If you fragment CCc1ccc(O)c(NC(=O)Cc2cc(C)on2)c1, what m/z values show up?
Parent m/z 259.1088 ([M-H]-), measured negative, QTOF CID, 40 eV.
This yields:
65.999 ... 52 C3NO- / 82.030 ... 364 C4H4NO- / 83.014 ... 161 / 94.030 ... 67 C5H4NO- / 96.045 ... 56 C5H6NO- / 121.053 ... 232 C7H7NO- / 122.026 ... 59 C6H4NO2- / 131.038 ... 295 C8H5NO- / 133.054 ... 47 C8H7NO- / 135.068 ... 31 C8H9NO- / 136.077 ... 999 C8H10NO- / 145.040 ... 41 / 146.061 ... 252 C9H8NO- / 147.032 ... 354 C8H5NO2- / 148.077 ... 234 C9H10NO- / 160.063 ... 60 / 160.077 ... 69 C10H10NO- / 162.056 ... 413 C9H8NO2- / 174.090 ... 40 / 217.098 ... 33 C12H13N2O2-
CCS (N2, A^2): 161.4
